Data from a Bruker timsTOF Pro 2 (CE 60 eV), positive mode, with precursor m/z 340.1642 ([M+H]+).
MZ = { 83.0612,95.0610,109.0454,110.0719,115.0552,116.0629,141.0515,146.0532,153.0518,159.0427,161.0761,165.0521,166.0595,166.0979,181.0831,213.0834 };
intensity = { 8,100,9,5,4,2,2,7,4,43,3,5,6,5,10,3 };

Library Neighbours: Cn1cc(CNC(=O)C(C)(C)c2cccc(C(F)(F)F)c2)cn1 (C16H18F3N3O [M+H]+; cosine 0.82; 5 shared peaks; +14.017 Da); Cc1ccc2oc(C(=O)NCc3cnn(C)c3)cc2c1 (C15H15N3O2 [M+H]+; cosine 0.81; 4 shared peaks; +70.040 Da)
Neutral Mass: 339.1558
Formula: C17H20F3N3O
Precursor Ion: C17H21F3N3O+
Fragments: 166.0979 C8H12N3O+; 161.0761 C11H10F+; 159.0427 C8H6F3+; 109.0454 C7H6F+; 83.0612 C4H7N2+
Smiles: CCC(Cc1ccc(C(F)(F)F)cc1)C(=O)NCc1ccnn1C
